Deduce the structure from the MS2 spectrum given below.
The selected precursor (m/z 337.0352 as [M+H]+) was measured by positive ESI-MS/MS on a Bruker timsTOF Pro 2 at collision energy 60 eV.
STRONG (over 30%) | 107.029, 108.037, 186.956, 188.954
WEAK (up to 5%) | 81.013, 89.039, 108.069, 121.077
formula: C15H14BrFN2O
smiles: c1c(NCc2ccc(F)cc2Br)cccc1NC(C)=O
